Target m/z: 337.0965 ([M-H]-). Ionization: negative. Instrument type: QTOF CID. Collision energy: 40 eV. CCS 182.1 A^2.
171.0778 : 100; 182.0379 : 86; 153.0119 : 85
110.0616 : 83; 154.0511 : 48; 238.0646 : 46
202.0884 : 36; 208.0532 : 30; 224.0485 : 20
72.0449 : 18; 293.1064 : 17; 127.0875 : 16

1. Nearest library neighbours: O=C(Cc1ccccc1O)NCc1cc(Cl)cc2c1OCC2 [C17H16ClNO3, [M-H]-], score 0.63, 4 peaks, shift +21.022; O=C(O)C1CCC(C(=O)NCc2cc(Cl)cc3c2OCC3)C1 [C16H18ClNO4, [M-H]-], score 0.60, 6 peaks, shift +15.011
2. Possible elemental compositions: C16H19ClN2O4 (+1.3 ppm), C13H21F2N2O2PS (+2.5 ppm), C7H18ClF3N8S (+6.5 ppm); 80 CHNOPSFCl formulas within 10 ppm
3. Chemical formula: C16H19ClN2O4
4. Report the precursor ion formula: C16H18ClN2O4-
5. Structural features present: carboxylic acid; amide; secondary amine; benzene ring; piperidine; aryl chloride
6. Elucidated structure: C1COc2c1cc(Cl)cc2CNC(=O)C1CCC(C(=O)O)NC1
